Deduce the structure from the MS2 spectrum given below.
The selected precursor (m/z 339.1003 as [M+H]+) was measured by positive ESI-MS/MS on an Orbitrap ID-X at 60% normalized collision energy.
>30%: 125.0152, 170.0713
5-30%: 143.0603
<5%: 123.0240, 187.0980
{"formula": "C18H15ClN4O", "smiles": "O=C(Cc1ccc(Cl)cc1)NCc1nccnc1-c1cccnc1"}
